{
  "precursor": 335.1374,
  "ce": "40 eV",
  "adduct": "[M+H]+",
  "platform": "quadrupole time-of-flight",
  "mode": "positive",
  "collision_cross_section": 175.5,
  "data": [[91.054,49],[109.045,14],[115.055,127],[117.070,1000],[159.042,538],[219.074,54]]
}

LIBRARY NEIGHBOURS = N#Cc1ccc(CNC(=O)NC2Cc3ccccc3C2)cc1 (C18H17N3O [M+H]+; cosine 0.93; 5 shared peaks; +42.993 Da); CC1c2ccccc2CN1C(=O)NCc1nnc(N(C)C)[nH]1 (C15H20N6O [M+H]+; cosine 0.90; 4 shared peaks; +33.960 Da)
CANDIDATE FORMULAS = C18H17F3N2O (+2.5 ppm), C16H22F3O2P (-2.5 ppm), C15H21F3N2OS (-7.6 ppm), C11H22F3N2O4P (+9.6 ppm); 62 CHNOPSFCl formulas within 10 ppm
FORMULA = C18H17F3N2O
PRECURSOR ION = C18H18F3N2O+
SMILES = O=C(NCc1ccc(C(F)(F)F)cc1)NC1CCc2ccccc21
